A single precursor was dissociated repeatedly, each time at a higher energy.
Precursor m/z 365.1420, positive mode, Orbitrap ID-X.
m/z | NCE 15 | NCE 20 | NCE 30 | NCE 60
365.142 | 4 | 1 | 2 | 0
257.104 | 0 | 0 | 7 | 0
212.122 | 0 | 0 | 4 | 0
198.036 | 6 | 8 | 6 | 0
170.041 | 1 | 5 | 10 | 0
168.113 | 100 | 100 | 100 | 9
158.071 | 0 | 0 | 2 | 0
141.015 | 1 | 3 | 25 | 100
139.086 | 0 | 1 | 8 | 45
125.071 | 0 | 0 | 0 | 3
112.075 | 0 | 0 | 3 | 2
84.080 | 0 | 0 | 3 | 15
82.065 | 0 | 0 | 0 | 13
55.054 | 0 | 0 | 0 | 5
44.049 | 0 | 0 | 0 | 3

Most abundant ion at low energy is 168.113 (C8H14N3O+); at high energy it is 141.015 (C7H3F2O+).
Which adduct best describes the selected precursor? [M+H]+. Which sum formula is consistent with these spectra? C17H18F2N4O3. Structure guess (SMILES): Cc1noc(C2CCCN(C(=O)CNC(=O)c3ccc(F)c(F)c3)C2)n1.
